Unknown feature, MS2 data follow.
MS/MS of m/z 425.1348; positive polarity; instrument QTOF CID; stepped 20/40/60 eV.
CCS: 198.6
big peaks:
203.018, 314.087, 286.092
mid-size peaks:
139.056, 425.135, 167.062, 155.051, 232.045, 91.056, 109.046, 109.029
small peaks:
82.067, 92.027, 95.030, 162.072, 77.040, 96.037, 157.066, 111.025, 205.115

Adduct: [M+H]+
Deduce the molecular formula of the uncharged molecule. C20H22F2N2O4S
Identify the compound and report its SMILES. c1(NC(=O)C2CCN(S(=O)(=O)c3ccc(OCCF)cc3)CC2)ccc(F)cc1
